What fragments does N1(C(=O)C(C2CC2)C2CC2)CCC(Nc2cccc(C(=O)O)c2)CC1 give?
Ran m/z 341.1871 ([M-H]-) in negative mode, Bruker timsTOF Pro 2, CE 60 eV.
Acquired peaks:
91.042; 2 | 92.051; 77 | 116.050; 36 | 118.066; 100 | 138.092; 3 | 144.080; 3
